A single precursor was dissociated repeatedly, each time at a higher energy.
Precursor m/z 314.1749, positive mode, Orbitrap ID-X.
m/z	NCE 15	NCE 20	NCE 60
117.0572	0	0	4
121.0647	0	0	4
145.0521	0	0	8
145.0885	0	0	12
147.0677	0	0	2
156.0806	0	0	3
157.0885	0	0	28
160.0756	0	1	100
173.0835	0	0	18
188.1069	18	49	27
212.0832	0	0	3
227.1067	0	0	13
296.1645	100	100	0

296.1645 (C19H22NO2+) is most intense at low collision energy but is overtaken by 160.0756 (C10H10NO+) at high collision energy.
- Adduct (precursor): [M+H]+
- What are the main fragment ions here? 296.1645 C19H22NO2+, 227.1067 C15H15O2+, 188.1069 C12H14NO+, 173.0835 C11H11NO+, 160.0756 C10H10NO+, 157.0885 C11H11N+, 145.0885 C10H11N+
- Composition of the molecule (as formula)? C19H23NO3
- Please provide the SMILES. COc1ccc(C(O)(c2ccc(OC)cc2)C2CCCN2)cc1
